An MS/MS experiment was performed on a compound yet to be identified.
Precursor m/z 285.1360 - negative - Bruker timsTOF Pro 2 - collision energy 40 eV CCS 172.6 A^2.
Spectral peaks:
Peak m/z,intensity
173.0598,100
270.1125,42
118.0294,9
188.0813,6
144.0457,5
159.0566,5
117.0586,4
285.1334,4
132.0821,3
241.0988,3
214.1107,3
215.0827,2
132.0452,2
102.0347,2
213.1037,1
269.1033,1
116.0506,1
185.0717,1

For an [M-H]- ion, the uncharged species has mass 285.1360 + 1.0073 = 286.1433 Da.
Against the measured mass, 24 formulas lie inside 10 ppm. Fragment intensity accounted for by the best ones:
C15H18N4O2 +1.1 ppm, 91%
C10H19ClN8 +4.0 ppm, 87%
C10H18F4N4O +5.6 ppm, 65%
C8H15FN10O +6.4 ppm, 75%
Given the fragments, C15H18N4O2 is the most plausible formula (+1.1 ppm; RDBE 9).
With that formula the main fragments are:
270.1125 C14H14N4O2-, loss of a methyl radical (CH3)
188.0813 C10H10N3O-, loss of C5H7NO
159.0566 C9H7N2O-, loss of C6H10N2O
Which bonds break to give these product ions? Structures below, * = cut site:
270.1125 *n1[nH]c(=O)c2c(C(=O)NCC3CC3)cc(C3CC3)nc21
188.0813 *c1cc(C2CC2)nc2c1c(=O)[nH]n2C
Verdict: Cn1[nH]c(=O)c2c(C(=O)NCC3CC3)cc(C3CC3)nc21 (formula C15H18N4O2).
